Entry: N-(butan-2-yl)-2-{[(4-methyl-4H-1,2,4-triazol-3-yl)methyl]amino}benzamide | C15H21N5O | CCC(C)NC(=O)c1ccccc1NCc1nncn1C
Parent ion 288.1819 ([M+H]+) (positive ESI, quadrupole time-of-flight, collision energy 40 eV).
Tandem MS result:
	77.0387 -> 3 (C6H5+)
	84.0557 -> 8 (C3H6N3+)
	104.0499 -> 3 (C7H6N+)
	105.0336 -> 3 (C7H5O+)
	120.0449 -> 6 (C7H6NO+)
	131.0608 -> 4 (C8H7N2+)
	132.0450 -> 100 (C8H6NO+)
	215.0936 -> 2 (C11H11N4O+)
